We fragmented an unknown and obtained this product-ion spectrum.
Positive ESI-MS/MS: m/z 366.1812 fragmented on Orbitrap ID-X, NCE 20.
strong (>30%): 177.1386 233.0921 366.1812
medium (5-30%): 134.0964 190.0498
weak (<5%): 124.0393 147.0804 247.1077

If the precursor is [M+H]+, then M = 366.1812 - 1.0073 = 365.1739 Da.
Candidates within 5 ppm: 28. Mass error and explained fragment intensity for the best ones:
C21H23N3O3 0.0 ppm, 100%
C13H25ClFN7O2 -0.8 ppm, 99%
C16H26F3N3OS -2.6 ppm, 99%
C18H24FN3O4 -3.2 ppm, 100%
Parsimony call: C21H23N3O3 (0.0 ppm, RDBE 12) beats C18H24FN3O4, which covers the fragments equally but needs more heteroatom kinds.
Candidate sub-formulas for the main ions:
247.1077 C13H15N2O3+, loss of C8H9N
233.0921 C12H13N2O3+, loss of C9H11N
190.0498 C10H8NO3+, loss of C11H16N2
177.1386 C11H17N2+, loss of C10H7NO3
134.0964 C9H12N+, loss of C12H12N2O3
Annotation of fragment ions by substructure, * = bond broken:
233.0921 *CCN(*)C(=O)CC1Oc2ccccc2NC1=O
190.0498 *C(=O)CC1Oc2ccccc2NC1=O
177.1386 *N1CCN(C)CC1c1ccccc1
134.0964 *C(CN(*)C)c1ccccc1
Assigned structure CN1CCN(C(=O)CC2Oc3ccccc3NC2=O)C(c2ccccc2)C1; molecular formula C21H23N3O3.
